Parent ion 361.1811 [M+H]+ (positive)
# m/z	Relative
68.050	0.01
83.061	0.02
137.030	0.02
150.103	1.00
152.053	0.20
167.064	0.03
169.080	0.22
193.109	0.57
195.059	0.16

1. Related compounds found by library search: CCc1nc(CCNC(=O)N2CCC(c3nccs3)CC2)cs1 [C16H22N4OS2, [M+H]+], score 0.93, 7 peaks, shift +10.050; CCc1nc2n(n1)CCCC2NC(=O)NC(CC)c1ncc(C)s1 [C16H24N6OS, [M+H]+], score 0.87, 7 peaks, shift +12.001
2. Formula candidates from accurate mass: C12H28N2O10 (-1.6 ppm), C17H24N6OS (+1.6 ppm), C13H29FN2O6S (+2.2 ppm), C9H23ClF2N10O (+7.0 ppm), C10H29N6O4PS (+8.2 ppm); 63 CHNOPSFCl formulas within 10 ppm
3. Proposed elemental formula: C17H24N6OS
4. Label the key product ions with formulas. 195.059 C9H11N2OS+, 193.109 C9H13N4O+, 169.080 C8H13N2S+, 152.053 C8H10NS+, 150.103 C8H12N3+
5. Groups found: urea; piperidine; thiazole
6. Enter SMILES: CCc1nc2n(n1)CCCC2NC(=O)N1CCC(c2nccs2)CC1
7. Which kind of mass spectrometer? Bruker timsTOF Pro 2
8. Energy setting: 40 eV
9. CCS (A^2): 190.2
